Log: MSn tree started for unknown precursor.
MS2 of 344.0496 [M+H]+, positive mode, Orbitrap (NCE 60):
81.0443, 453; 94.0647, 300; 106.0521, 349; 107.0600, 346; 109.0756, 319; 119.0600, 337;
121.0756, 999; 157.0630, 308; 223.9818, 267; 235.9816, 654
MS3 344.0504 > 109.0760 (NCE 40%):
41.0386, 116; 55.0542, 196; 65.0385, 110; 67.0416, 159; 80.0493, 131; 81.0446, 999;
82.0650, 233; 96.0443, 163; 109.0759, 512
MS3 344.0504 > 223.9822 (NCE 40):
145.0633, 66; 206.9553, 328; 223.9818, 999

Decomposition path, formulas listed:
C15H15BrN5+ -(C9H6BrN3)-> C6H9N2+
C15H15BrN5+ -(C7H8N2)-> C8H7BrN3+
formula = C15H14BrN5
smiles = Brc1ccc2ncnc(N3CC(Cn4ccnc4)C3)c2c1
